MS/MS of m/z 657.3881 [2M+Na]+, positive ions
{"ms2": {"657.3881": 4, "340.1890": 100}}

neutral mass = 317.1991
formula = C19H27NO3
instrument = Bruker timsTOF Pro 2
collision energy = 20 eV
ccs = 277.0
